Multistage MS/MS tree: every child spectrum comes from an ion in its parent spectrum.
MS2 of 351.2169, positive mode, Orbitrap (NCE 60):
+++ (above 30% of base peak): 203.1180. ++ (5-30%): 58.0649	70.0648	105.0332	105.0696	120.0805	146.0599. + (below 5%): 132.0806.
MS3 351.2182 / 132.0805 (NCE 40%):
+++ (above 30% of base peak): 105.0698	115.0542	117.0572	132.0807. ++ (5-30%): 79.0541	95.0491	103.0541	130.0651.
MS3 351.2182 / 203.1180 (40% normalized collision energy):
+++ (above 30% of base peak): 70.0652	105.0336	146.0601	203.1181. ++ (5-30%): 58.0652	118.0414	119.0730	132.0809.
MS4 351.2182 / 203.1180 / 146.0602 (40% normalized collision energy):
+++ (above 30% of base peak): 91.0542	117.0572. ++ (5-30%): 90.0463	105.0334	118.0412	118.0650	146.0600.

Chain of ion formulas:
C21H27N4O+, minus C12H17N3O gives C9H10N+
C21H27N4O+, minus C9H12N2 gives C12H15N2O+, minus C3H7N gives C9H8NO+
Adduct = [M+H]+
Formula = C21H26N4O
Smiles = N1(c2ccc(C(=O)Nc3ccc(C4CC4N)cc3)cc2)CCN(C)CC1
